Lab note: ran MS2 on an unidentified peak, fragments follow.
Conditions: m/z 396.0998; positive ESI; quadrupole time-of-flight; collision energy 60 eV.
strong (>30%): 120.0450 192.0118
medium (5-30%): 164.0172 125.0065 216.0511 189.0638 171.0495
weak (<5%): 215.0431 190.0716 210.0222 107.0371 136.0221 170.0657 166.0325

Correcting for [M+H]+, the parent compound comes out at 396.0998 - 1.0073 = 395.0925 Da.
Mass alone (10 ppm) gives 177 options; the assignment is C18H16F3N3O2S, error +2.5 ppm, RDBE 11.
Can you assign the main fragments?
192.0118 C9H6NO2S+, loss of C9H11F3N2
189.0638 C8H8F3N2+, loss of C10H9NO2S
Fragment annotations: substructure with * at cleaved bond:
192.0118 *C(=O)c1csc(-c2ccc(C)o2)n1
Spectrum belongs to N-[4-(dimethylamino)-2-(trifluoromethyl)phenyl]-2-(5-methylfuran-2-yl)-1,3-thiazole-4-carboxamide (C18H16F3N3O2S); structure given as Cc1ccc(-c2nc(C(=O)Nc3ccc(N(C)C)cc3C(F)(F)F)cs2)o1.
